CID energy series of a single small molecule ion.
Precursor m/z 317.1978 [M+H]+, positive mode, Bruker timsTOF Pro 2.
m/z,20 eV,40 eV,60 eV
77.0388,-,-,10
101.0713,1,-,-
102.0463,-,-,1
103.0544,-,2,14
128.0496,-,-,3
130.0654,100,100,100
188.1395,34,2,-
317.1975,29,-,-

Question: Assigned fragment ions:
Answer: 188.1395 C8H18N3O2+; 130.0654 C9H8N+
Question: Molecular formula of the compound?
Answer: C17H24N4O2
Question: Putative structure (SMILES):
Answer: CN(CC(N)=O)CC1CN(Cc2cccc3[nH]ccc23)CCO1
